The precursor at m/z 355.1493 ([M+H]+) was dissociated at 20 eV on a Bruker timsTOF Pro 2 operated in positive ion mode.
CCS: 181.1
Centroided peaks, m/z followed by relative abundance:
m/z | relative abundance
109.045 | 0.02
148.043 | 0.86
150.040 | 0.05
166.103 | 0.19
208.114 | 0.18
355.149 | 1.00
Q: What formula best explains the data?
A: C17H23FN2O3S
Q: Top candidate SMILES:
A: CN1CCS(=O)(=O)CC1CC(=O)N(Cc1ccccc1F)C1CC1
